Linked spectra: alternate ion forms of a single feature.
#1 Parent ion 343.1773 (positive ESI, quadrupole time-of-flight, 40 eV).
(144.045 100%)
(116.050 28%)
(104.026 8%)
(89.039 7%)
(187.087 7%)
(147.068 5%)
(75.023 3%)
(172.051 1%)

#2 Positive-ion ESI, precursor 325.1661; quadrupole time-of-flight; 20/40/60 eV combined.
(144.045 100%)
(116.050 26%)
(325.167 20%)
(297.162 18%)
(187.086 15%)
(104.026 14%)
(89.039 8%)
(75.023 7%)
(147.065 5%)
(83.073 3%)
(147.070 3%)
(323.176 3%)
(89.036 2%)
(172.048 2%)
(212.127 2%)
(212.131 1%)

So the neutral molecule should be 342.1700 from 343.1773 as [M+H]+; 342.1694 from 325.1661 as [M+H-H2O]+.
- Composition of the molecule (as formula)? C18H22N4O3
- Fragment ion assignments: from the [M+H]+ precursor, 144.045 C9H6NO+, 116.050 C8H6N+, 89.039 C7H5+
- SMILES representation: n1nccn1-c1ccc(C(=O)N2CCOCC2C2CCCC2O)cc1
- Which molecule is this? 2-{4-[4-(1H-1,2,3-triazol-1-yl)benzoyl]morpholin-3-yl}cyclopentan-1-ol
